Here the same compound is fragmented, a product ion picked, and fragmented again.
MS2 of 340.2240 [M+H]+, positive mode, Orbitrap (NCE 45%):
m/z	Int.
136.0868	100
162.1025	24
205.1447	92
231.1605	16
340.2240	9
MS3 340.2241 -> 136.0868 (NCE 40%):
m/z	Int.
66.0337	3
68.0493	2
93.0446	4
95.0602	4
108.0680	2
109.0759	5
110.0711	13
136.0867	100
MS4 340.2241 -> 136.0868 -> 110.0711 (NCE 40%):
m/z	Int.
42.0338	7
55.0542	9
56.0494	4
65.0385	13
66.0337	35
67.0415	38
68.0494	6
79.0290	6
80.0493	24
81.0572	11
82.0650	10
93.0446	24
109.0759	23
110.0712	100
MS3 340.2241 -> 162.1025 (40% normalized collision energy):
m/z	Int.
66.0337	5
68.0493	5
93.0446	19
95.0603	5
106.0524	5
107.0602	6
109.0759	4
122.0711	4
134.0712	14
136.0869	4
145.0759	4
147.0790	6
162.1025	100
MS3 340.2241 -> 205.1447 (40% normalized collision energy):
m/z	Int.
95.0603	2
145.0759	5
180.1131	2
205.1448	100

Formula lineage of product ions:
C18H26N7+ -(C11H16N4)-> C7H10N3+ -(C2H2)-> C5H8N3+
C18H26N7+ -(C9H14N4)-> C9H12N3+
C18H26N7+ -(C7H9N3)-> C11H17N4+
FORMULA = C18H25N7
SMILES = Cc1ccc(N2CCN(c3nc(C)cc(N4CCCC4)n3)CC2)nn1
